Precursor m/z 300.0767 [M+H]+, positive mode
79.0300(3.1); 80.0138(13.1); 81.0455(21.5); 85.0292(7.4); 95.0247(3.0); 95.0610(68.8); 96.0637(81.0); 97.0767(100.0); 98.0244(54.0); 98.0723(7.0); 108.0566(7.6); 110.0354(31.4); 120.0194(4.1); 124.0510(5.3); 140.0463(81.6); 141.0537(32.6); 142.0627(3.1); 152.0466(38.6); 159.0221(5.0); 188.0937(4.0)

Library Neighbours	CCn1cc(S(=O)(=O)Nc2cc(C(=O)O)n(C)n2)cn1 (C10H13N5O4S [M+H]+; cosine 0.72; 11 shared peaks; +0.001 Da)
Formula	C10H13N5O4S
Rdbe	7
Smiles	Cc1n[nH]c(C)c1S(=O)(=O)Nc1cc(C(=O)O)n(C)n1
Instrument	Bruker timsTOF Pro 2
Collision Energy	60 eV
Ccs	168.1
